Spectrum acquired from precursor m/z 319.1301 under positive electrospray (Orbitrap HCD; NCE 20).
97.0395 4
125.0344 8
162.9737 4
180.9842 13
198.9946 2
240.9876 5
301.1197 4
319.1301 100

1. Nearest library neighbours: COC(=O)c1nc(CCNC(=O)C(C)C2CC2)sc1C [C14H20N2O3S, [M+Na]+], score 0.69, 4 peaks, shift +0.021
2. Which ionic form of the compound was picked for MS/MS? [M+H]+
3. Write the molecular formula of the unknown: C17H14N6O
4. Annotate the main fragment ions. 301.1197 C17H13N6+
5. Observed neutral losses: H2O (water) to 301.1197
6. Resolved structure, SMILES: CCn1nccc1-c1cccc(-c2noc(-c3cnccn3)n2)c1
7. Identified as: 3-[3-(1-ETHYL-1H-PYRAZOL-5-YL)PHENYL]-5-(2-PYRAZINYL)-1,2,4-OXADIAZOLE
